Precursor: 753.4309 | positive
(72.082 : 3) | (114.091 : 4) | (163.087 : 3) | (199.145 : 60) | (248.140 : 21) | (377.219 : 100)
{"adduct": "[2M+H]+", "formula": "C19H28N4O4", "fragments": "377.219 C19H29N4O4+, 248.140 C13H18N3O2+, 199.145 C10H19N2O2+, 163.087 C9H11N2O+, 114.091 C6H12NO+", "rdbe": "8", "smiles": "CCN(CC(=O)Nc1ccc(NC(C)=O)cc1)CC(=O)N1CCOC(C)C1", "instrument": "Bruker timsTOF Pro 2", "collision_energy": "stepped 20/40/60 eV", "ccs": "274.9"}
